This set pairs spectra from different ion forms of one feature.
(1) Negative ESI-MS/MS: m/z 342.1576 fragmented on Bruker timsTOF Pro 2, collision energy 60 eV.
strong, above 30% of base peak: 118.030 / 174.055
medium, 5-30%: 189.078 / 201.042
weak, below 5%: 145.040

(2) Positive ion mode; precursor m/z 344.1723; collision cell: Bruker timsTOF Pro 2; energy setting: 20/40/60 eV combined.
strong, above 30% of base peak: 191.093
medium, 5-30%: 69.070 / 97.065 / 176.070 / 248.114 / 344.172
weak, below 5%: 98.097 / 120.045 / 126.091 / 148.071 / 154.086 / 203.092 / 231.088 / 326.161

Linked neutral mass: 343.1649 from 342.1576 as [M-H]-; 343.1650 from 344.1723 as [M+H]+
Which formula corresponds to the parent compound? C17H21N5O3
Give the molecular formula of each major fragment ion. from the [M-H]- precursor, 201.042 C9H5N4O2-, 189.078 C9H9N4O-
Proposed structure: c1cccc(-c2nnc(NC(=O)CNC(=O)C3CCCC3)[nH]2)c1OC
